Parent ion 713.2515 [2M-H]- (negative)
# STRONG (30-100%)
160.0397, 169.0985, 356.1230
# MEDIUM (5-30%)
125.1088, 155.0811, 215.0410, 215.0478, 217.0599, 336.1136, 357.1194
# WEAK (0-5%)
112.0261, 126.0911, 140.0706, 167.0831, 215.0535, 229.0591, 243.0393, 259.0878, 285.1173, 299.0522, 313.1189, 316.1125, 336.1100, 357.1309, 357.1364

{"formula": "C16H18F3N3O3", "fragments": "356.1230 C16H17F3N3O3-, 217.0599 C9H8F3N2O-, 169.0985 C8H13N2O2-", "smiles": "C1(CC(C)C)NC(=O)N(CC(=O)Nc2ccc(C(F)(F)F)cc2)C1=O", "name": "2-[4-(2-methylpropyl)-2,5-dioxoimidazolidin-1-yl]-N-[4-(trifluoromethyl)phenyl]acetamide", "instrument": "Bruker timsTOF Pro 2", "collision_energy": "60 eV", "ccs": "251.6"}
